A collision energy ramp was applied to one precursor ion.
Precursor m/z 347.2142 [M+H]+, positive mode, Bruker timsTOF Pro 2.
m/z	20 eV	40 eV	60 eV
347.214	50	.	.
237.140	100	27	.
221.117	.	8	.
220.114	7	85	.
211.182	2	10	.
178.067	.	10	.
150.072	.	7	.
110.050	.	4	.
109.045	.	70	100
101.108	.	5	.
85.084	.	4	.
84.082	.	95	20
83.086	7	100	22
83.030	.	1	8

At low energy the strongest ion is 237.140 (C13H18FN2O+), but at high energy 109.045 (C7H6F+) outgrows it.
Question: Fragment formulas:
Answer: 237.140 C13H18FN2O+, 220.114 C13H15FNO+, 211.182 C12H23N2O+, 178.067 C10H9FNO+, 109.045 C7H6F+, 84.082 C5H10N+, 83.086 C6H11+
Question: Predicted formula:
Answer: C20H27FN2O2
Question: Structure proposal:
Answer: O=C(NC1CCN(C(=O)Cc2cccc(F)c2)CC1)C1CCCCC1
